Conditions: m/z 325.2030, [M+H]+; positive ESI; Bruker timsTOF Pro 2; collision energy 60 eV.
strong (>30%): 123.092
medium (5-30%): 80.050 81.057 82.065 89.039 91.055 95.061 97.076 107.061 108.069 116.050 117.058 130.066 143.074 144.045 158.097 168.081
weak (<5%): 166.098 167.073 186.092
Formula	C19H24N4O
Smiles	O=C(NC(C)c1cn(C)nc1C)c1cc2ccccc2n1CCC
Name	N-[1-(1,3-dimethyl-1H-pyrazol-4-yl)ethyl]-1-propyl-1H-indole-2-carboxamide
